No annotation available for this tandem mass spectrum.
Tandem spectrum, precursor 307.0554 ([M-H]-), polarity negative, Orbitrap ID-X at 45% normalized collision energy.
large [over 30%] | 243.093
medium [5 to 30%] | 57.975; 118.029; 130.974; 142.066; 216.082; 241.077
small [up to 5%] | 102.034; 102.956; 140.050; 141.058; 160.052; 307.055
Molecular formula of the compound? C17H12N2O2S. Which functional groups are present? aniline nitrogen; nitrile; sulfonamide; benzene ring. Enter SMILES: N#Cc1ccc(S(=O)(=O)Nc2cccc3ccccc23)cc1.
